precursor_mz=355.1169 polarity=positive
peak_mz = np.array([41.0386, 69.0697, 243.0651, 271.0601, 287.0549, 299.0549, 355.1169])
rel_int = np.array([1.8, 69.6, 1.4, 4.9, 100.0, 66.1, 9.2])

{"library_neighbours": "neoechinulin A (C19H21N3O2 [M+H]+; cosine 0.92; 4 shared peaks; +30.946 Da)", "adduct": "[M+H]+", "formula": "C20H18O6", "fragments": "299.0549 C16H11O6+; 287.0549 C15H11O6+; 69.0697 C5H9+", "class": "Isoflavonoids", "np_class": "Shikimates and Phenylpropanoids; Isoflavonoids", "groups": "phenol; benzene ring; prenyl", "smiles": "c1oc2cc(O)cc(O)c2c(=O)c1-c1cc(O)c(O)c(CC=C(C)C)c1", "name": "Glycyrrhisoflavone", "instrument": "Orbitrap ID-X", "collision_energy": "NCE 30"}
